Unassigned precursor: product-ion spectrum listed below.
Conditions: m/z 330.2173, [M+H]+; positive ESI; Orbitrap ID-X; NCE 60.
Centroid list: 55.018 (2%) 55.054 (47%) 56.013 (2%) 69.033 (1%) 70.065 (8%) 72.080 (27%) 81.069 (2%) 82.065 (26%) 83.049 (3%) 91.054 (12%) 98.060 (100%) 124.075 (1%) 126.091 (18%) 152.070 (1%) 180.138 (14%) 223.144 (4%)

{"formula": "C19H27N3O2", "rdbe": "8", "smiles": "O=C(CC1CCN(C(=O)NCc2ccccc2)CC1)N1CCCC1"}
